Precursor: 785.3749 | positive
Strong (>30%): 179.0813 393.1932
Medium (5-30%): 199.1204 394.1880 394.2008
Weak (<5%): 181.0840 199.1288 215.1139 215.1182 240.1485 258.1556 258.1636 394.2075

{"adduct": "[2M+H]+", "neutral_mass": "392.1848", "formula": "C22H24N4O3", "smiles": "Cc1cc(=O)c(C(=O)N2CCOCC2c2c(C)nn(-c3ccccc3)c2C)c[nH]1", "instrument": "Bruker timsTOF Pro 2", "collision_energy": "40 eV", "ccs": "268.9"}
